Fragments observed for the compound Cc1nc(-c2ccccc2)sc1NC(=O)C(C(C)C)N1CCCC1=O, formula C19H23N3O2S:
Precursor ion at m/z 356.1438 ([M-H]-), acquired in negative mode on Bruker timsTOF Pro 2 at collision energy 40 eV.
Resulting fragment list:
84.0457 (40, C4H6NO-), 161.0309 (24, C9H7NS-), 162.0398 (65, C9H8NS-), 174.0265 (23, C9H6N2S-), 188.0408 (508, C10H8N2S-), 189.0486 (420, C10H9N2S-), 356.1440 (999, C19H22N3O2S-)
